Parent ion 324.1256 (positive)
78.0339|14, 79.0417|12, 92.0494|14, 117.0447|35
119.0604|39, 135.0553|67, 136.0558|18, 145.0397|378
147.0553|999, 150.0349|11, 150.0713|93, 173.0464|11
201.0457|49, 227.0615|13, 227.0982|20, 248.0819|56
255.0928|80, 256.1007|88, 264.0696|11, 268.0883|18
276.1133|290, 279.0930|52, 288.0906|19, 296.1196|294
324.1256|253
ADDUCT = [M+H]+
FORMULA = C17H14FN5O
GROUPS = amide; benzene ring; pyridine; aryl fluoride
SMILES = n1ccn(-c2cncc(C(=O)N3CCCc4ccc(F)cc43)c2)n1
NAME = 7-fluoro-1-[5-(1H-1,2,3-triazol-1-yl)pyridine-3-carbonyl]-1,2,3,4-tetrahydroquinoline
INSTRUMENT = Orbitrap ID-X
COLLISION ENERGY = 30% (normalized)
